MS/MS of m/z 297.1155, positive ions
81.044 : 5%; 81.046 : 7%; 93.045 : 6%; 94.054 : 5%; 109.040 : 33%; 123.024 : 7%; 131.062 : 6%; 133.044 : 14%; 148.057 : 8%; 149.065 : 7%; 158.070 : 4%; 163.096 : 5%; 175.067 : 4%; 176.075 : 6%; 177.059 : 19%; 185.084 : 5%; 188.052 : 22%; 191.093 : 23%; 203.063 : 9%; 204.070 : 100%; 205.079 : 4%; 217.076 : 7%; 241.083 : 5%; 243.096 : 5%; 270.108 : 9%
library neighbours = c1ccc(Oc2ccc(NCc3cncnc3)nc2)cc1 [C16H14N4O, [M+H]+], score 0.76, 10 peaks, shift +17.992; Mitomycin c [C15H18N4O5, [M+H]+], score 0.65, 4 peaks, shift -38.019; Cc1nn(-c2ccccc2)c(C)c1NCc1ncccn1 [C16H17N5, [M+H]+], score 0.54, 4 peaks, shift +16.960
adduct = [M+H]+
formula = C16H13FN4O
fragments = 204.070 C11H9FN2O+; 188.052 C11H7FNO+; 109.040 C5H5N2O+
smiles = c1cc(F)ccc1Oc1ccc(NCc2cncnc2)nc1
instrument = Bruker timsTOF Pro 2
collision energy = 40 eV
ccs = 166.3
